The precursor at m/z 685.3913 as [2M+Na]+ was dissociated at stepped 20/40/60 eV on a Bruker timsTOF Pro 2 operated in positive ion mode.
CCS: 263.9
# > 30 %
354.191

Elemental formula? C17H25N5O2
